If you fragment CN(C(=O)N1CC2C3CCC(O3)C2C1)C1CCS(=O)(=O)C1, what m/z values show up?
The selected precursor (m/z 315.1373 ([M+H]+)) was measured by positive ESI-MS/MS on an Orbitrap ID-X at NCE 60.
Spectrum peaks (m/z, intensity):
(166.0861,0.06), (138.0911,0.07), (123.0801,0.02), (119.0159,0.11), (105.0696,0.14), (95.0852,0.80), (95.0489,0.08), (93.0696,0.14), (91.0539,0.03), (84.0441,0.05), (82.0285,0.04), (81.0696,0.10), (79.0539,1.00), (77.0383,0.02), (69.0332,0.02), (67.0540,0.30), (55.0540,0.46), (55.0177,0.03), (53.0384,0.02), (44.0494,0.04)
